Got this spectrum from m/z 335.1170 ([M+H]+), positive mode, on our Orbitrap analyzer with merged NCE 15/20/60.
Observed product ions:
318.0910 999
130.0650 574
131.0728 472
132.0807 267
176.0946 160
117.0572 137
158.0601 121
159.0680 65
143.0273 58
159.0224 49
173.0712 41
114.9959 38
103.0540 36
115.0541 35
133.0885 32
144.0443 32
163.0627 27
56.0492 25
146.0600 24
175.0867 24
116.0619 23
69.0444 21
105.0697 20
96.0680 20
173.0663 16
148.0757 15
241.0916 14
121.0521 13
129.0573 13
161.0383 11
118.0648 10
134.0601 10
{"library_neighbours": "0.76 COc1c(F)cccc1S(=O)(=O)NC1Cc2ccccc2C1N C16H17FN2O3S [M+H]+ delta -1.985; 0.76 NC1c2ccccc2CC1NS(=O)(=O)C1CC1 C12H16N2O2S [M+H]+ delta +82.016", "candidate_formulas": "C13H20F2N4S2 (-0.1 ppm), C15H18N4O3S (-0.7 ppm), C10H22O12 (-4.2 ppm), C17H19ClF4 (-4.2 ppm); 40 CHNOPSFCl formulas within 5 ppm", "formula": "C15H18N4O3S", "precursor_ion": "C15H19N4O3S+", "neutral_losses": "H3N (ammonia) to 318.0910", "groups": "amide; aniline nitrogen; sulfonamide; benzene ring; pyrazole", "smiles": "CCn1cc(S(=O)(=O)N2CCCc3c(C(N)=O)cccc32)cn1"}
